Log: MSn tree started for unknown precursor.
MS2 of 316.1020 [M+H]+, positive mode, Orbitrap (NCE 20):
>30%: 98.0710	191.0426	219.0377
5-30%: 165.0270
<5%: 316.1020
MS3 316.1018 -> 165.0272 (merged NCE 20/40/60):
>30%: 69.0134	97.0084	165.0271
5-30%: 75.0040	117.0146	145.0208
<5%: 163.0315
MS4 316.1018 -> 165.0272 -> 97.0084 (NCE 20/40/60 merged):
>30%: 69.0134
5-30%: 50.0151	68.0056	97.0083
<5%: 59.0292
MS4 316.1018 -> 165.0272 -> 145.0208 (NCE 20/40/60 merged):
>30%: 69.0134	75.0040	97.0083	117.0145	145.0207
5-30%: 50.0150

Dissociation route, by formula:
C12H13F3N5O2+ -(C7H9N3O)-> C5H4F3N2O+ -(FH)-> C5H3F2N2O+
{"formula": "C12H12F3N5O2", "smiles": "n1(C(C)C(=O)Nc2cc(C)[nH]n2)nc(C(F)(F)F)ccc1=O"}
